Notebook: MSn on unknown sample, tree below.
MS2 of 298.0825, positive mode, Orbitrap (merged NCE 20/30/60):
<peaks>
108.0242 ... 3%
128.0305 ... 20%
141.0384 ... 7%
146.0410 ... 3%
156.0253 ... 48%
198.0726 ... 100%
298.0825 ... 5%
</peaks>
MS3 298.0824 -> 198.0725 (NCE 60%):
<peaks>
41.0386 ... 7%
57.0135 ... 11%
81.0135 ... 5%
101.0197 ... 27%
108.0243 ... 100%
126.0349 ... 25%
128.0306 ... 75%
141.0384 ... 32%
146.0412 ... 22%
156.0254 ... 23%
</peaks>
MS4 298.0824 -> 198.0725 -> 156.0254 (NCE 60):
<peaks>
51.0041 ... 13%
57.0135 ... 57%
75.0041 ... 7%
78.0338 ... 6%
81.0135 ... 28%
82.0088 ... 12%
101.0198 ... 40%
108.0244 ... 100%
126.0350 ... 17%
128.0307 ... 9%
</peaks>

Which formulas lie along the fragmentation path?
C13H14F2N3OS+ -(C3H4N2S)-> C10H10F2NO+ -(C3H6)-> C7H4F2NO+
1. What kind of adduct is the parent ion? [M+H]+
2. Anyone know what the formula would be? C13H13F2N3OS
3. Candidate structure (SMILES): c1(F)cc(C(=O)Nc2nccs2)cc(F)c1NCCC
